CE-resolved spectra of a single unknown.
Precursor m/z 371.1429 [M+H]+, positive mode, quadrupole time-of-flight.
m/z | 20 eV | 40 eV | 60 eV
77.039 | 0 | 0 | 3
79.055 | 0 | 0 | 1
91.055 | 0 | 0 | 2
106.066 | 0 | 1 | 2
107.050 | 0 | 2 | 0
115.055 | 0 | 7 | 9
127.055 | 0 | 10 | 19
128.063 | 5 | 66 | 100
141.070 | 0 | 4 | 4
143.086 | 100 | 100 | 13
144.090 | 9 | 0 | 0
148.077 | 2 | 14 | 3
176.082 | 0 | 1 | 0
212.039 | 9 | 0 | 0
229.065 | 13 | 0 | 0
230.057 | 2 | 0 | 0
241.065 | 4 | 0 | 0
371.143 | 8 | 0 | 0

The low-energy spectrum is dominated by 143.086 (C11H11+), the high-energy spectrum by 128.063 (C10H8+).
FRAGMENTS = 148.077 C9H10NO+; 143.086 C11H11+; 128.063 C10H8+; 127.055 C10H7+
FORMULA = C20H22N2O3S
SMILES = CC(=O)Nc1cc(S(=O)(=O)N2CC3CCC2c2ccccc23)ccc1C
